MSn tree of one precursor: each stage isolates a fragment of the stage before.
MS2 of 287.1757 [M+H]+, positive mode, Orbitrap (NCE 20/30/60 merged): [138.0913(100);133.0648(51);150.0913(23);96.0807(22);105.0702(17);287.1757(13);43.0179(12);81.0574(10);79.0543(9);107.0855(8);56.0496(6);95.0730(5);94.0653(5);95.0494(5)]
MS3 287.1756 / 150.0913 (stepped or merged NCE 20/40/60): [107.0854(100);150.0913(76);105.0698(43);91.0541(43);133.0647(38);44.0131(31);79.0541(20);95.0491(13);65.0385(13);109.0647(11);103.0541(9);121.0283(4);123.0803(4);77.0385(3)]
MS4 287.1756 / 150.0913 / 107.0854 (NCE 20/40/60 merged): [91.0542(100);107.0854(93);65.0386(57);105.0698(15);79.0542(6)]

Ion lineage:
C17H23N2O2+, minus C8H11NO gives C9H12NO+, minus CHNO gives C8H11+
formula	C17H22N2O2
smiles	o1nc(C)c(C(CC)NC(=O)c2ccc(C)cc2C)c1C
